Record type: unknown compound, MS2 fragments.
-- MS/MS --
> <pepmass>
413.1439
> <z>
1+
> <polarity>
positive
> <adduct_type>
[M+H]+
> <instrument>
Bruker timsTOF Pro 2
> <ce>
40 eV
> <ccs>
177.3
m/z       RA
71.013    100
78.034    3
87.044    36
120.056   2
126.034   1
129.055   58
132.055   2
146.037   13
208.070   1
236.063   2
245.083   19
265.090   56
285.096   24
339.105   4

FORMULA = C18H19F3N4O4
SMILES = C1CC(c2nc(-c3ccccn3)no2)(C(F)(F)F)CN1C(=O)CC1OCCCO1
